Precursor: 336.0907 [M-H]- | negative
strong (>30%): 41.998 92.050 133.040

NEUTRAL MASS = 337.0982
CANDIDATE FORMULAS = C14H21F2NO2S2 (-0.6 ppm), C19H16ClN3O (-0.6 ppm), C17H12FN5O2 (+1.4 ppm), C9H22ClF2N5S2 (+1.9 ppm), C10H22Cl2FN3O4 (+2.5 ppm); 37 CHNOPSFCl formulas within 5 ppm
FORMULA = C19H16ClN3O
RDBE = 13
SMILES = O=C(Nc1cccc(NCc2ccncc2)c1)c1ccccc1Cl
NAME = 2-chloro-N-{3-[(4-pyridinylmethyl)amino]phenyl}benzamide
INSTRUMENT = Orbitrap ID-X
COLLISION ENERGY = NCE 60%
